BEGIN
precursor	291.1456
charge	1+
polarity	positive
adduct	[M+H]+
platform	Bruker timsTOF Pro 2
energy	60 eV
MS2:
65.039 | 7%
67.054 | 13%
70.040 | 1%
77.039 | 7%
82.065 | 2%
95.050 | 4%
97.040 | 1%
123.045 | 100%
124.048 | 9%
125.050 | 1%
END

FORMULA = C14H18N4O3
FRAGMENTS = 123.045 C7H7O2+; 95.050 C6H7O+; 77.039 C6H5+; 67.054 C5H7+; 65.039 C5H5+
RDBE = 8
SMILES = Cc1cc(C)c(C(=O)N2CCC(O)(Cn3ccnn3)C2)o1
